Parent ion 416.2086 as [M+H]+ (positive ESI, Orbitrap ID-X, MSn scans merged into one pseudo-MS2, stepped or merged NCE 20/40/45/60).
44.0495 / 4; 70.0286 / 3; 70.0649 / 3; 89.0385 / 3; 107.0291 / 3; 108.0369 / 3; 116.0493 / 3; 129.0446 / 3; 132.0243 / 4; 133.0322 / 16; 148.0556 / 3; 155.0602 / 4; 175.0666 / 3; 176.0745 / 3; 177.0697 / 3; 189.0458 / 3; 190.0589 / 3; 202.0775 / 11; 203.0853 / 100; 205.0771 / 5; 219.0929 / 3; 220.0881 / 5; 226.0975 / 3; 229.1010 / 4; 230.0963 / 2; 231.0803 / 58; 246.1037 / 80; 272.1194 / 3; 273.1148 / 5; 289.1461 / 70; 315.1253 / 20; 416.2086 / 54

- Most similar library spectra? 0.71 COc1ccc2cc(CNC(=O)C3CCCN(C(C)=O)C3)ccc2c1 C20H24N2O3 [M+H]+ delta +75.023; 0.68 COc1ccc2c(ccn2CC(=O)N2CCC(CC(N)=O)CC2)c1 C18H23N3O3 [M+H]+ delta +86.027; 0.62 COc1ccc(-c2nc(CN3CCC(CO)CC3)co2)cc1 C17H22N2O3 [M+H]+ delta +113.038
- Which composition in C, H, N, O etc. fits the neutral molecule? C21H26FN5O3
- Can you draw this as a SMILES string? C1CC(NC(=O)N2CCN(c3ncnc(-c4ccc(OC)cc4)c3F)CC2)CCO1
- Known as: 4-[5-Fluoro-6-(4-methoxyphenyl)pyrimidin-4-yl]-N-(oxan-4-yl)piperazine-1-carboxamide
